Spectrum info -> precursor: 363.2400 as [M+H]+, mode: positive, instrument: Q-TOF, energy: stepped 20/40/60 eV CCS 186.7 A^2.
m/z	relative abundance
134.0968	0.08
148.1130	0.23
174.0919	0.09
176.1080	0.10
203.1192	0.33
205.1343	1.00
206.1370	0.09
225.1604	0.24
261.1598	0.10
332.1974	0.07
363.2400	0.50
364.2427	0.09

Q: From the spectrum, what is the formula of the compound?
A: C19H30N4O3
Q: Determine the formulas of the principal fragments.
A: 225.1604 C12H21N2O2+, 205.1343 C12H17N2O+, 203.1192 C12H15N2O+, 176.1080 C11H14NO+, 148.1130 C10H14N+
Q: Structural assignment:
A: CNC(=O)c1ccc(C2CCCCN2CCC(=O)N2CCOCC2)n1C
